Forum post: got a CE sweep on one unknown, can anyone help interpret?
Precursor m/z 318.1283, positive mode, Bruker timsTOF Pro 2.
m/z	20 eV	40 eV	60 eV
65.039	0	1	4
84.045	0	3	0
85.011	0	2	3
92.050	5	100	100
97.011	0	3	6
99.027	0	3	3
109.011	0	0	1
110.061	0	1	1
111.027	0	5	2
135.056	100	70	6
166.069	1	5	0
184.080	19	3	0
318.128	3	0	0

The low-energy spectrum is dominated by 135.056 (C7H7N2O+), the high-energy spectrum by 92.050 (C6H6N+).
Question: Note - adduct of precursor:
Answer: [M+H]+
Question: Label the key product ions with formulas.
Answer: 184.080 C9H14NOS+, 135.056 C7H7N2O+, 92.050 C6H6N+
Question: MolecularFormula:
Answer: C16H19N3O2S
Question: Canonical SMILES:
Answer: CC1CN(C(=O)NCc2ccccn2)CC(c2ccsc2)O1
